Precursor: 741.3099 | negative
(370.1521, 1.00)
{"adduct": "[2M-H]-", "formula": "C18H21N5O4", "instrument": "Bruker timsTOF Pro 2", "collision_energy": "20 eV", "ccs": "258.8"}
